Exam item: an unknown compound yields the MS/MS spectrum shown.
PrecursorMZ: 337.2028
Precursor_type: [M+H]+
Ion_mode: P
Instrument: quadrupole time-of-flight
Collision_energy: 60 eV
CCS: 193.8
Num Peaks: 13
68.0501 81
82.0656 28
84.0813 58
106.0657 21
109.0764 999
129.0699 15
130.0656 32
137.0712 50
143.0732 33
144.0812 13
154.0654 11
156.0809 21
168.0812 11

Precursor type [M+H]+; M(neutral) = 337.2028 - 1.0073 = 336.1955 Da.
Against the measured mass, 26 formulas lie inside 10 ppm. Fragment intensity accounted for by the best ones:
C20H24N4O +1.5 ppm, 100%
C17H25FN4O2 -1.9 ppm, 98%
C18H29N2O2P -3.4 ppm, 98%
C17H28N4OS -8.5 ppm, 98%
C20H24N4O accounts for the largest share of fragment intensity and is selected (+1.5 ppm, RDBE 11).
Interpretation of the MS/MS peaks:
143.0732 C10H9N+, loss of C10H16N3O
137.0712 C7H9N2O+, loss of C13H16N2
109.0764 C6H9N2+, loss of C14H16N2O
84.0813 C5H10N+, loss of C15H15N3O; tetrahydropyridinium (piperidine type)
68.0501 C4H6N+, loss of C16H19N3O
Assigned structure Cc1n[nH]c(C)c1CC(=O)N1CCC(c2c[nH]c3ccccc23)CC1; molecular formula C20H24N4O.
